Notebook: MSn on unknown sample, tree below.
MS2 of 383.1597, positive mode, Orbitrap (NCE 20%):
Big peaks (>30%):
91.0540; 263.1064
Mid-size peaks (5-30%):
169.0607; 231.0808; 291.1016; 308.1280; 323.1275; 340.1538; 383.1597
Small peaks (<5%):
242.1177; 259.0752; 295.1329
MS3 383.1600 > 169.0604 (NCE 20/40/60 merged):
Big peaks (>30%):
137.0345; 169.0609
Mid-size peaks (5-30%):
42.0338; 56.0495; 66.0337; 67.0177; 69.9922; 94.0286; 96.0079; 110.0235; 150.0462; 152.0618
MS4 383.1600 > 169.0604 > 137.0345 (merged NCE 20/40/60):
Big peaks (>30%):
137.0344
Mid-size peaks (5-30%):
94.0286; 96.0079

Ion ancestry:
C21H23N2O5+ -(C14H14O2)-> C7H9N2O3+ -(CH4O)-> C6H5N2O2+
Identify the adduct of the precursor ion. [M+H]+
Which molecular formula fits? C21H22N2O5
Propose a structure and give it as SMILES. COC(=O)C1=C(C)NC(=O)NC1c1ccc(OCc2ccccc2)c(OC)c1
